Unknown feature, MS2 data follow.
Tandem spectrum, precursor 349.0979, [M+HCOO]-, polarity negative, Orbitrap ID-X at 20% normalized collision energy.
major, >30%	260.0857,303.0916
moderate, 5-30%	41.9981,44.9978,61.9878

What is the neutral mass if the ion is [M+HCOO]-? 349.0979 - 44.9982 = 304.0997 Da.
With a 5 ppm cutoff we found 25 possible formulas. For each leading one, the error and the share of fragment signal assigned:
C8H15F3N4O5 +0.8 ppm, 100%
C9H19F2N2O5P -0.9 ppm, 100%
C14H16N4O2S +1.0 ppm, 100%
C11H14F2N4O4 +4.6 ppm, 100%
While C14H16N4O2S and C8H15F3N4O5 explain an equal share of the peaks, the assignment goes to C14H16N4O2S (+1.0 ppm, RDBE 9).
Formulas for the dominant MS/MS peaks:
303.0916 C14H15N4O2S-, loss of formic acid from the adduct (CH2O2)
260.0857 C13H14N3OS-, loss of C2H3NO3
41.9981 CNO-, loss of C14H17N3O3S; cyanate
Structure: NC(=O)c1ccc(C(=O)N2CCC(c3ncc[nH]3)CC2)s1 (C14H16N4O2S).
